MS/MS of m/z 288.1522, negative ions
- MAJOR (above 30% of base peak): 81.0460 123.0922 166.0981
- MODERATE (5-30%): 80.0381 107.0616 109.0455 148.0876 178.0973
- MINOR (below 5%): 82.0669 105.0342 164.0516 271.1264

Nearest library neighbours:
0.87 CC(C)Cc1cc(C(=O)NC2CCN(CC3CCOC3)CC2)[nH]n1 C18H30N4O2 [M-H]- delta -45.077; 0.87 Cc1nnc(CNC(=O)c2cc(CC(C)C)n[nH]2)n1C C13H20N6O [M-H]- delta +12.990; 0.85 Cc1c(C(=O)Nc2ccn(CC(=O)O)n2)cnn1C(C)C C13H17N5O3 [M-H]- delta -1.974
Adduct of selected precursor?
[M-H]-
Give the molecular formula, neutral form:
C16H20FN3O
What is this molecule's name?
N-[2-(4-fluorophenyl)ethyl]-3-(2-methylpropyl)-1H-pyrazole-5-carboxamide
Structure, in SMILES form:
CC(C)Cc1cc(C(=O)NCCc2ccc(F)cc2)[nH]n1
Instrument:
Bruker timsTOF Pro 2
CE:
40 eV
Collision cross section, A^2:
177.2
